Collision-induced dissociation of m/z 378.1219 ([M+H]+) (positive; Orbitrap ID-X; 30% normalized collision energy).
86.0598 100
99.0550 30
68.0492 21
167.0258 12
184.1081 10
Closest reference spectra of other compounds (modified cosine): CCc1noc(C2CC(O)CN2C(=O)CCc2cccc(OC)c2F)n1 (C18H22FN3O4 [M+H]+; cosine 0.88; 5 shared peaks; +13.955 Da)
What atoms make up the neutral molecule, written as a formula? C18H20ClN3O4
Suggested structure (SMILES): CCc1nnc(C2CC(O)CN2C(=O)C2COc3ccc(Cl)cc3C2)o1
